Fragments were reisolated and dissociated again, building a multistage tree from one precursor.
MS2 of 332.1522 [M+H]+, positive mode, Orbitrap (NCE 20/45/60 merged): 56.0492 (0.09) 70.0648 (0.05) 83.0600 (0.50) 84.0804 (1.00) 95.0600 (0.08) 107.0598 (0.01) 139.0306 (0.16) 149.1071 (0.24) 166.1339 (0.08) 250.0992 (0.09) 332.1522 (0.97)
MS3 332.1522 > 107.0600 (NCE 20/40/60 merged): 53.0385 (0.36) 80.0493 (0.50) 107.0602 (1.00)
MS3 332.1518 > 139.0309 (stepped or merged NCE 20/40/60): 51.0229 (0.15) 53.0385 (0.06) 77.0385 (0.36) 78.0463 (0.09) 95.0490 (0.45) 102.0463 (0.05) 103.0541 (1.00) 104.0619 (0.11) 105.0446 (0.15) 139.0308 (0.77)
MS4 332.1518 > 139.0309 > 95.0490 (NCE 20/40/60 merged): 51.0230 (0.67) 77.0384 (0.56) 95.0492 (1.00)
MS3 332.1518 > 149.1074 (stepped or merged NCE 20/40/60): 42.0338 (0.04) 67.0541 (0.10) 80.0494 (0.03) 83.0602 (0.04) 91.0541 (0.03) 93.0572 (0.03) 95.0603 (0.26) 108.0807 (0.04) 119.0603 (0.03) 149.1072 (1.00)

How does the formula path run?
C18H23ClN3O+ -(C12H16ClNO)-> C6H7N2+
C18H23ClN3O+ -(C10H15N3O)-> C8H8Cl+
C18H23ClN3O+ -(C9H10ClNO)-> C9H13N2+
Q: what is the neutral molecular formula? C18H22ClN3O
SMILES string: Cn1nccc1C1CCCCN1C(=O)CCc1cccc(Cl)c1
